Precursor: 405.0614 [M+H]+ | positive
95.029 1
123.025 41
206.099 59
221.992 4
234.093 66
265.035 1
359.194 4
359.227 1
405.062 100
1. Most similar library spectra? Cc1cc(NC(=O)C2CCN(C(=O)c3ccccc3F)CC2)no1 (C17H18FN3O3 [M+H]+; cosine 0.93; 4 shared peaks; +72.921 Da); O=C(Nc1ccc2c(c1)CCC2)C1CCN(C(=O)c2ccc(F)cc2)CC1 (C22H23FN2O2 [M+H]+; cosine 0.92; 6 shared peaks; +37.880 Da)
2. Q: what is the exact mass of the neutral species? 404.0536
3. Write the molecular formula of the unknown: C19H18BrFN2O2
4. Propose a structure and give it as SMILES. O=C(Nc1ccc(Br)cc1)C1CCN(C(=O)c2ccc(F)cc2)CC1
5. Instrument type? Bruker timsTOF Pro 2
6. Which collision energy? 20 eV
7. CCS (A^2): 191.9
